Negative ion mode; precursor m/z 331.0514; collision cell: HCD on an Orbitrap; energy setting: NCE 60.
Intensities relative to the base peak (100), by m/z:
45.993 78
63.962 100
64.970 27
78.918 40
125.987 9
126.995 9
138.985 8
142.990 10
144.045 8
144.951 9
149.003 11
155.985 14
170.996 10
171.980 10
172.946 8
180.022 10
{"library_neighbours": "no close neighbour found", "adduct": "[M-H]-", "formula": "C13H17ClN2O4S", "fragments": "64.970 HO2S-; 63.962 O2S-; 45.993 NO2-", "smiles": "CC1CCC(NS(=O)(=O)c2ccc(Cl)c([N+](=O)[O-])c2)CC1"}
